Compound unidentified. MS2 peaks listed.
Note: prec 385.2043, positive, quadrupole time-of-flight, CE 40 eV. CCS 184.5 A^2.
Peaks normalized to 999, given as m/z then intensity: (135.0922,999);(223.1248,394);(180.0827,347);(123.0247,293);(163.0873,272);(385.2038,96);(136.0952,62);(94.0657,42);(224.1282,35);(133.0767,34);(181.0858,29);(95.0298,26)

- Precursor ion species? [M+H]+
- MONOISOTOPIC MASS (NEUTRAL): 384.1962
- Write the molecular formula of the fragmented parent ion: C21H26FN4O2+
- Lost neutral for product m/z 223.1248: C9H10N2O
- Suggest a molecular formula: C21H25FN4O2
- Detected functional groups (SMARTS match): amide; benzene ring; pyrazole; aryl fluoride
- Output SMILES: Cn1ncc2c1CC(C(=O)N1CCCN(C(=O)c3cccc(F)c3)CC1)CC2
